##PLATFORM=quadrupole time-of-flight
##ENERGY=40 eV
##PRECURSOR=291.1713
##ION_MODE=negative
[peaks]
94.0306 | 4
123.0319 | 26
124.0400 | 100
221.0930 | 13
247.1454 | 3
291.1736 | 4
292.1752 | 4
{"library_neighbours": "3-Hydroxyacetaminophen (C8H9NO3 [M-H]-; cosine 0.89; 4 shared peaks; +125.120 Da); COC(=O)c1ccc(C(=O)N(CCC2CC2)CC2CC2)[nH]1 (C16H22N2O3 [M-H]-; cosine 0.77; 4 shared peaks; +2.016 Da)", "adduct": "[M-H]-", "formula": "C16H24N2O3", "precursor_ion": "C16H23N2O3-", "fragments": "221.0930 C11H13N2O3-, 124.0400 C6H6NO2-, 123.0319 C6H5NO2-, 94.0306 C5H4NO-", "rdbe": "6", "groups": "ester, amide, methoxy", "smiles": "COC(=O)c1cc(C(=O)N2CC(C(C)C)C2C(C)C)c[nH]1", "name": "methyl 4-[2,3-bis(propan-2-yl)azetidine-1-carbonyl]-1H-pyrrole-2-carboxylate"}
